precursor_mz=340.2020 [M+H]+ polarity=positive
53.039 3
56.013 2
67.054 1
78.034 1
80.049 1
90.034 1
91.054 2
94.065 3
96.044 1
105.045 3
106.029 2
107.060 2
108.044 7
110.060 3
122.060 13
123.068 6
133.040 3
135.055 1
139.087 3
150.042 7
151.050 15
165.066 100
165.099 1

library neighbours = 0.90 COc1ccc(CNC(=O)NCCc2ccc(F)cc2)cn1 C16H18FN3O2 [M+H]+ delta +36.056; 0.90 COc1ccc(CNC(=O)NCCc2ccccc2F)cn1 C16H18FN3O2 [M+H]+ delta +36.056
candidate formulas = C20H25N3O2 (+0.1 ppm), C15H28F3N3S (-2.6 ppm), C17H26FN3O3 (-3.2 ppm), C13H22FN9O (+4.7 ppm), C18H30NO3P (-4.7 ppm); 14 CHNOPSFCl formulas within 5 ppm
formula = C20H25N3O2
fragments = 165.066 C8H9N2O2+, 151.050 C7H7N2O2+, 150.042 C7H6N2O2+, 133.040 C7H5N2O+, 123.068 C7H9NO+, 122.060 C7H8NO+, 110.060 C6H8NO+, 108.044 C6H6NO+
smiles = n1cc(CNC(=O)NC2CCC(c3ccccc3)CC2)ccc1OC
instrument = Orbitrap ID-X
collision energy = NCE 60
